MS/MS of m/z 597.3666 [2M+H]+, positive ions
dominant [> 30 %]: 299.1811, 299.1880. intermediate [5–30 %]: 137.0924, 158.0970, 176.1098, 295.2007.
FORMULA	C17H22N4O
SMILES	OC1CC(c2ccccc2)N(Cc2nnc3n2CCCC3)C1
NAME	5-phenyl-1-({5H,6H,7H,8H-[1,2,4]triazolo[4,3-a]pyridin-3-yl}methyl)pyrrolidin-3-ol
INSTRUMENT	Bruker timsTOF Pro 2
COLLISION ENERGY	20/40/60 eV combined
CCS	233.7
